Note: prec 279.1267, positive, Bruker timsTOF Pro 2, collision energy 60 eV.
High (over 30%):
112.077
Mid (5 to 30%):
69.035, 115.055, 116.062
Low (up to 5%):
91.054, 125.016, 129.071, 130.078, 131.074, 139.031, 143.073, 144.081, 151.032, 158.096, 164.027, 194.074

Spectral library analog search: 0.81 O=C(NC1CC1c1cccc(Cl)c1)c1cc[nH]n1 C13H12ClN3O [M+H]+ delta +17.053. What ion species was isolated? [M+H]+. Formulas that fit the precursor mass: C15H19ClN2O (+3.0 ppm), C13H15FN4O2 (+5.5 ppm), C16H14N4O (+9.6 ppm); 22 CHNOPSFCl formulas within 10 ppm. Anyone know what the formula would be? C15H19ClN2O. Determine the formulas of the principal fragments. 144.081 C10H10N+, 139.031 C8H8Cl+, 131.074 C9H9N+, 125.016 C7H6Cl+, 116.062 C9H8+, 115.055 C9H7+, 112.077 C6H10NO+, 69.035 C4H5O+. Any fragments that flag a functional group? 125.016 = chlorobenzyl. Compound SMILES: O=C(NCCN1CCc2c(Cl)cccc2C1)C1CC1.
